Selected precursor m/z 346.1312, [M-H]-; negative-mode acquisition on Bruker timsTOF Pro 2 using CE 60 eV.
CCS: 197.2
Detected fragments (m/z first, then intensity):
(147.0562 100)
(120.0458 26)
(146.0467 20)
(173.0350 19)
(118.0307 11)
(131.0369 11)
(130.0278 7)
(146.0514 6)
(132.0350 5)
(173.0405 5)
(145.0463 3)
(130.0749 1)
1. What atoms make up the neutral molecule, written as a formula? C19H17N5O2
2. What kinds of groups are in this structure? lactam, urea, benzene ring, pyrazole
3. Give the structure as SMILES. Cc1cn(-c2ccccc2)nc1NC(=O)Nc1ccc2c(c1)CC(=O)N2
